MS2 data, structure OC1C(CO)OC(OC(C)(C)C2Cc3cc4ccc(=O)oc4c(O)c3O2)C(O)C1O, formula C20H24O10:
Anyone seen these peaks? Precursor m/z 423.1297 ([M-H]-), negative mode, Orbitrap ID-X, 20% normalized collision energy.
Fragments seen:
strong (>30%): 243.065 [C14H11O4-] 423.127 [C20H23O10-]
medium (5-30%): 89.024 [C3H5O3-] 261.075 [C14H13O5-] 119.035 [C4H7O4-]
weak (<5%): 59.014 [C2H3O2-] 101.024 [C4H5O3-] 71.014 [C3H3O2-] 113.024 [C5H5O3-] 179.056 [C6H11O6-] 245.081 [C14H13O4-]
